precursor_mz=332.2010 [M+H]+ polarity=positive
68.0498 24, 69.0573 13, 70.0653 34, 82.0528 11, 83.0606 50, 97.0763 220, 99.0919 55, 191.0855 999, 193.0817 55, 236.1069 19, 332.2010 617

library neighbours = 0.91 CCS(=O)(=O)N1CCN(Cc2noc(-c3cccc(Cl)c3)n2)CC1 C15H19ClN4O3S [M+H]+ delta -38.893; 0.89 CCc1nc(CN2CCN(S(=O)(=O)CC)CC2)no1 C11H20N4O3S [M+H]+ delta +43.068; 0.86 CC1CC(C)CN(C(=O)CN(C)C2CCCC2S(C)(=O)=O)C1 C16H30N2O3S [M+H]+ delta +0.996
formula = C15H29N3O3S
smiles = CCS(=O)(=O)N1CCN(CC(=O)NC2CCCCCC2)CC1
instrument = Bruker timsTOF Pro 2
collision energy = stepped 20/40/60 eV
ccs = 188.5
